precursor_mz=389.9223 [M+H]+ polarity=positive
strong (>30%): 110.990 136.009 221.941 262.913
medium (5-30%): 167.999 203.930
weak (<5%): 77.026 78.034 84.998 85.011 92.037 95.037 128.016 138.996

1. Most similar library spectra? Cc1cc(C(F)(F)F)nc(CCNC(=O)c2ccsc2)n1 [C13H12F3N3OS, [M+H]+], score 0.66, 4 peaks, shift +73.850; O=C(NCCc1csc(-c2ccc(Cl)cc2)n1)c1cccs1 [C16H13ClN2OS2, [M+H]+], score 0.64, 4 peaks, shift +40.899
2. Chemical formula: C11H8IN3OS2
3. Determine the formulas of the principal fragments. 262.913 C6H4IN2S+, 203.930 C5H3IN+, 136.009 C6H4N2S+, 128.016 C5H6NOS+, 110.990 C5H3OS+, 85.011 C4H5S+
4. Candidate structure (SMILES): c1(NC(=S)NC(=O)c2cccs2)ccc(I)cn1
5. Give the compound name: N-[(5-iodopyridin-2-yl)carbamothioyl]thiophene-2-carboxamide
6. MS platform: Orbitrap ID-X
7. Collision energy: NCE 60%
